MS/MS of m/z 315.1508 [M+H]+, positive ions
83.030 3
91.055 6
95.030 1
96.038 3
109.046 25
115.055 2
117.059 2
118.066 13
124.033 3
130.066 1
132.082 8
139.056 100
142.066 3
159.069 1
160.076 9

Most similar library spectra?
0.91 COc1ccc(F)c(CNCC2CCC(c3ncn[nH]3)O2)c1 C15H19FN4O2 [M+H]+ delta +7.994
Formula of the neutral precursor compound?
C18H19FN2O2
Precursor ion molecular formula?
C18H20FN2O2+
Product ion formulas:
142.066 C7H9FNO+; 139.056 C8H8FO+; 109.046 C7H6F+; 96.038 C6H5F+
Can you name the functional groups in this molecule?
lactam; methoxy; secondary amine; benzene ring; aryl fluoride
Candidate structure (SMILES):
COc1ccc(F)c(CNCC2CC(=O)Nc3ccccc32)c1
Instrument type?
Bruker timsTOF Pro 2
Which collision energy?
40 eV
Collision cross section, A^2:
172.3
